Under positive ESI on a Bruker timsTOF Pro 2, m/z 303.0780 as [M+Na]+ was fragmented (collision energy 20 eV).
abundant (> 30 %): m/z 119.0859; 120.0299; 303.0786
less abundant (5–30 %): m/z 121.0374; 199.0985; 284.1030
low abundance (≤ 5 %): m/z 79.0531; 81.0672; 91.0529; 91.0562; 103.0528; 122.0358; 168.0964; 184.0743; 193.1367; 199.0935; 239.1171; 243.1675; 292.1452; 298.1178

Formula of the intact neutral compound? C13H16N2O3S. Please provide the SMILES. Cc1ccc(C)c(CS(=O)(=O)Cc2nnc(C)o2)c1. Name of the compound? 2-{[(2,5-dimethylphenyl)methanesulfonyl]methyl}-5-methyl-1,3,4-oxadiazole.
